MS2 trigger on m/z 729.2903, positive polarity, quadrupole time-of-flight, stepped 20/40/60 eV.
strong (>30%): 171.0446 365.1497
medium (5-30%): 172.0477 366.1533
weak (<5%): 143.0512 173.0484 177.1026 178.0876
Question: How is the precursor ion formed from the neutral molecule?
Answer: [2M+H]+
Question: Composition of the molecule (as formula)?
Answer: C21H20N2O4
Question: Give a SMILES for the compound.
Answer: O=C(NC1CCN(C(=O)c2ccco2)CC1)c1cc(O)c2ccccc2c1
